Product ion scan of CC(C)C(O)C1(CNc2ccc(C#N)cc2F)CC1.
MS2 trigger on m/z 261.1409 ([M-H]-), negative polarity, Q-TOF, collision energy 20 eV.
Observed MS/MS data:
[120.026 / 3%; 132.033 / 4%; 135.037 / 78%; 145.041 / 11%; 189.084 / 27%; 241.135 / 39%; 243.130 / 2%; 259.126 / 16%; 261.142 / 100%]
Collision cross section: 163.3
